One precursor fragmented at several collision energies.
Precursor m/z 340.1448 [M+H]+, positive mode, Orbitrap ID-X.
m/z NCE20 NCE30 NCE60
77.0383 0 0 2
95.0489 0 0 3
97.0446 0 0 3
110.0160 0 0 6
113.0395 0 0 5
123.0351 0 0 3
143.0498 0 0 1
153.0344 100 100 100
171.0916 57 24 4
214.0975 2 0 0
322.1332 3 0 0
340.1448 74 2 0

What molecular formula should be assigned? C19H18FN3O2
Resolved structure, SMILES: COc1ccc(C(=O)NCCc2ccn(-c3ccccc3)n2)c(F)c1
